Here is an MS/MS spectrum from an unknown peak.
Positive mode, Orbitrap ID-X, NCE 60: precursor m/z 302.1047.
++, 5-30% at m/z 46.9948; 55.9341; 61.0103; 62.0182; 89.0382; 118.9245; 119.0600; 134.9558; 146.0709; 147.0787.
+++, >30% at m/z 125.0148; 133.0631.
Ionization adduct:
[M+H]+
Chemical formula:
C16H16ClN3O
Putative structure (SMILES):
n1c(NCCO)n(Cc2cccc(Cl)c2)c2ccccc12
